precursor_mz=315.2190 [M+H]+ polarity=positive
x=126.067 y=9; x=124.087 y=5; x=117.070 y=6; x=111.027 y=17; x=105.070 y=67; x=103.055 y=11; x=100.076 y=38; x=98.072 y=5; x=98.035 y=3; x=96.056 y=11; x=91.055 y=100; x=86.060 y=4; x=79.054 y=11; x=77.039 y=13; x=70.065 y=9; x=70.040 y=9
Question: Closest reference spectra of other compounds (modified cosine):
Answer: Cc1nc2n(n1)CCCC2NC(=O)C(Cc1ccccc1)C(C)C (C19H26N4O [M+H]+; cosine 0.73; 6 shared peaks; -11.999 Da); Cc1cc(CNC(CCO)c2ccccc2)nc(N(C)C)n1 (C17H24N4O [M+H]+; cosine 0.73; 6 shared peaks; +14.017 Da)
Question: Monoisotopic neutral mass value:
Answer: 314.2107
Question: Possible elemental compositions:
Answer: C16H31N2O2P (-1.9 ppm), C18H26N4O (+3.4 ppm), C11H23FN10 (+8.3 ppm); 13 CHNOPSFCl formulas within 10 ppm
Question: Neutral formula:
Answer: C18H26N4O
Question: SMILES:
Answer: CCn1cnnc1C1CN(CCC(C)c2ccccc2)CCO1
Question: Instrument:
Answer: Bruker timsTOF Pro 2
Question: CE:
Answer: 60 eV
Question: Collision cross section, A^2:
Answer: 172.5
